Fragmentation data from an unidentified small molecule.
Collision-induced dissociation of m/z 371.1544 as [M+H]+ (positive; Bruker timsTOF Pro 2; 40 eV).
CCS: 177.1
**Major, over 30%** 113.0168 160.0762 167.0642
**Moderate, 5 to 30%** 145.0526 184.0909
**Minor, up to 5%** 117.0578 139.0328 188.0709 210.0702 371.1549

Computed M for [M+H]+: 371.1544 - 1.0073 = 370.1471
Mass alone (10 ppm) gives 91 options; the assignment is C19H22N4O2S, error +2.1 ppm, RDBE 11.
Working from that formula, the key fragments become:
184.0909 C8H14N3S+, loss of C11H9NO2
167.0642 C8H11N2S+, loss of C11H12N2O2
160.0762 C10H10NO+, loss of C9H13N3OS
139.0328 C6H7N2S+, loss of C13H16N2O2
113.0168 C4H5N2S+, loss of C15H18N2O2
The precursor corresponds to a C19H22N4O2S species with structure COc1ccc2[nH]cc(CC(=O)NC3CCN(c4nccs4)CC3)c2c1.
Some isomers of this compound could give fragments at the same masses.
